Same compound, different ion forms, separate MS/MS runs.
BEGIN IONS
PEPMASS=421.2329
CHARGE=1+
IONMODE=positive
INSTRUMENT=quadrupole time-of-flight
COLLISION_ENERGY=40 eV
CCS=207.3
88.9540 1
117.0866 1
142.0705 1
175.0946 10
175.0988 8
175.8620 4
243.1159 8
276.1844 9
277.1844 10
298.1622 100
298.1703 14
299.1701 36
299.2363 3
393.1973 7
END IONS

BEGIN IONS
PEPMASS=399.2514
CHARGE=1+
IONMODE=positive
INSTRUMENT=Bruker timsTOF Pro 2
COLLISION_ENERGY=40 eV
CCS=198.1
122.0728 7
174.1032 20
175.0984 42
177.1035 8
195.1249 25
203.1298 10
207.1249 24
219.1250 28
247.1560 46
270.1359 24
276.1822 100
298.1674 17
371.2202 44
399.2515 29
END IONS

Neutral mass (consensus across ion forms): 398.2437 from 421.2329 as [M+Na]+; 398.2441 from 399.2514 as [M+H]+
formula	C21H30N6O2
fragments	from the [M+Na]+ precursor, 393.1973 C19H26N6NaO2+; 298.1622 C14H21N5NaO+; 276.1844 C14H22N5O+; 175.0988 C9H11N4+; 175.0946 C7H12N4Na+
smiles	Cc1nc(C(=O)N(C)C)nc(N2CCC(NCc3cc(C4CCC4)on3)C2)c1C
